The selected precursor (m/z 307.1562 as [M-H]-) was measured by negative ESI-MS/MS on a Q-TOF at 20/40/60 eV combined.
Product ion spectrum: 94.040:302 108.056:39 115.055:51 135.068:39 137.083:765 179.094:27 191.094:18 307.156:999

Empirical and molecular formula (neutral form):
C18H20N4O
Best-matching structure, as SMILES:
O=C(C1CC12CCc1ccccc12)N1CCC(c2nnc[nH]2)C1
